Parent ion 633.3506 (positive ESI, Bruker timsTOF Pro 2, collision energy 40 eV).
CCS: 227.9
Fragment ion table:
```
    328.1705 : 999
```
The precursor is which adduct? [2M+Na]+
Chemical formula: C15H25F2NO3
